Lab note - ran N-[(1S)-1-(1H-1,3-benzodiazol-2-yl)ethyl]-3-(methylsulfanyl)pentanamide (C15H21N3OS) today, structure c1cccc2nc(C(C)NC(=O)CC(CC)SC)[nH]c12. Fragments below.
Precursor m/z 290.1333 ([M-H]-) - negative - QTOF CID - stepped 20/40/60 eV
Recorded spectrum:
strong (>30%): 143.0621 [C9H7N2-] 160.0882 [C9H10N3-] 242.1301 [C14H16N3O-]
medium (5-30%): 98.0618 [C5H8NO-] 117.0467 [C7H5N2-]
CCS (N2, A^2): 175.6
